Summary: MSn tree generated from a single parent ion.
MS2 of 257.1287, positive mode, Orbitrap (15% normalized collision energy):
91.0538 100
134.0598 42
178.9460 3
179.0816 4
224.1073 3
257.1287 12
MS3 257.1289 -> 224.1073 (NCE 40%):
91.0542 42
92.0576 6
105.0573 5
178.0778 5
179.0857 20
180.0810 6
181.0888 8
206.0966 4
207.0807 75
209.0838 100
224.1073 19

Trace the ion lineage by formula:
C15H17N2O2+ -(H3NO)-> C15H14NO+
adduct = [M+H]+
formula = C15H16N2O2
class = Benzene and substituted derivatives / Phenylmethylamines
smiles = Cc1ccc(C(=O)NO)cc1NCc1ccccc1
name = TH34
